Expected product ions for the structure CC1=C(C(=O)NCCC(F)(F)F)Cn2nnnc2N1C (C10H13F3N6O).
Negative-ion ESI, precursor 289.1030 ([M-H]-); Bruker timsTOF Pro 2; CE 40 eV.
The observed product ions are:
150.078:100 135.031:37 122.071:35 106.043:21 147.053:19 150.071:18 135.058:18 137.033:15 225.060:12 90.034:10 231.051:8 149.043:6
